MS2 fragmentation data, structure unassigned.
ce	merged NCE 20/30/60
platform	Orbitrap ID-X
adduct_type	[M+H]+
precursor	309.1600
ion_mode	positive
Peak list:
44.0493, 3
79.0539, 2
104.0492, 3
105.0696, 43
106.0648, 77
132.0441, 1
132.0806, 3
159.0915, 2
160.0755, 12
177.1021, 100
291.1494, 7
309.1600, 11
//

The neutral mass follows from [M+H]+ as 309.1600 - 1.0073 = 308.1527 Da.
Mass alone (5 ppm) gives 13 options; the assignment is C19H20N2O2, error +0.8 ppm, RDBE 11.
Main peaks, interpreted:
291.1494 C19H19N2O+, loss of water (H2O)
177.1021 C10H13N2O+, loss of C9H8O
160.0755 C10H10NO+, loss of C9H11NO
106.0648 C7H8N+, loss of C12H13NO2
105.0696 C8H9+, loss of C11H12N2O2
In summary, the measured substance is c1(C)ccccc1CC(=O)NC1CCN(c2ccccc2)C1=O, of composition C19H20N2O2.
